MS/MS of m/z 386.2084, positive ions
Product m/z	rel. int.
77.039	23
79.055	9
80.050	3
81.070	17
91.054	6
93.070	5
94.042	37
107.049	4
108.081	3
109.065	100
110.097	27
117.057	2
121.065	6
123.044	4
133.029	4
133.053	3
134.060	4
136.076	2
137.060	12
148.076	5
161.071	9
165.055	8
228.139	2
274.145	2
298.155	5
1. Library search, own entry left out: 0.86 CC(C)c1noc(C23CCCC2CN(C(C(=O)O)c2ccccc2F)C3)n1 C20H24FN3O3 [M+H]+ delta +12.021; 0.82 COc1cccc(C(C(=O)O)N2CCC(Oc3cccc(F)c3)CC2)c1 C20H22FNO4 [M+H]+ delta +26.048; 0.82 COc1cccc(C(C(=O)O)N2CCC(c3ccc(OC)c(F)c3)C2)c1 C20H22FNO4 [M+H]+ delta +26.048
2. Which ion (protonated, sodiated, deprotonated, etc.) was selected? [M+H]+
3. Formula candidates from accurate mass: C20H32ClNO4 (-2.2 ppm), C21H27N3O4 (+2.5 ppm), C18H31N3O4S (-6.2 ppm); 62 CHNOPSFCl formulas within 10 ppm
4. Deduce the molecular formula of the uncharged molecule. C21H27N3O4
5. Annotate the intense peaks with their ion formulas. 165.055 C9H9O3+, 161.071 C9H9N2O+, 137.060 C8H9O2+, 110.097 C7H12N+, 109.065 C7H9O+, 81.070 C6H9+, 79.055 C6H7+, 77.039 C6H5+
6. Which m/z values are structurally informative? 91.054 = benzyl/tropylium; 77.039 = phenyl
7. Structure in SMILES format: COc1cccc(C(C(=O)O)N2CC3CCCC3(c3nc(C(C)C)no3)C2)c1
8. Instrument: Bruker timsTOF Pro 2
9. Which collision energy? 60 eV
10. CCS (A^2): 191.8
